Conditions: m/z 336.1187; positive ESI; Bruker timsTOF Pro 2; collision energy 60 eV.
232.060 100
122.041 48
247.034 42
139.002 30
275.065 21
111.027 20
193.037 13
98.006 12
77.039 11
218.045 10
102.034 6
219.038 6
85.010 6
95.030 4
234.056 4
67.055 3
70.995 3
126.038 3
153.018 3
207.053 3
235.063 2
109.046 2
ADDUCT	[M+H]+
NEUTRAL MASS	335.1104
CANDIDATE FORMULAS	C16H18FN3O2S (+3.1 ppm), C8H23ClN5O5P (-3.3 ppm), C12H18FN3O7 (-4.3 ppm), C12H22Cl2F3N3 (-8.5 ppm), C10H23ClFN3O4S (+9.7 ppm); 69 CHNOPSFCl formulas within 10 ppm
FORMULA	C16H18FN3O2S
DIAGNOSTIC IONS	109.046 = fluorobenzyl
GROUPS	alcohol, urea, benzene ring, thiazole, aryl fluoride
SMILES	O=C(NCCO)NC1CCCc2nc(-c3ccc(F)cc3)sc21
